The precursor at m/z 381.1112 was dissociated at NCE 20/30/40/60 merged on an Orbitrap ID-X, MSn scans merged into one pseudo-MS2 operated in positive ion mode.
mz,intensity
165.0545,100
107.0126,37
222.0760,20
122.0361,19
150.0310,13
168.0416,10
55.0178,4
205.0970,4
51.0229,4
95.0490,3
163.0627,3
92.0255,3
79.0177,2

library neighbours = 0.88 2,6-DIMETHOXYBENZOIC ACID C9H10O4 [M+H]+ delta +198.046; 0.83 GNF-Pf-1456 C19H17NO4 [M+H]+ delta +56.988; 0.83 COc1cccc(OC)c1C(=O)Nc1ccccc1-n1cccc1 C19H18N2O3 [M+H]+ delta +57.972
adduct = [M+H]+
candidate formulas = C17H20N2O6S (-0.7 ppm), C14H22Cl2F4N2O (-1.6 ppm), C18H16N6O2S (-4.3 ppm), C12H14FN10O2P (+4.3 ppm), C9H19ClF2N6O6 (+4.4 ppm); 78 CHNOPSFCl formulas within 5 ppm
formula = C17H20N2O6S
rdbe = 9
class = Carboxylic acids and derivatives / Amino acids, peptides, and analogues
np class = Amino acids and Peptides; β-lactams; Penicillins
smiles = COc1cccc(OC)c1C(=O)NC1C(=O)N2C1SC(C)(C)C2C(=O)O
name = methicillin
reported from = Tanacetum argenteum
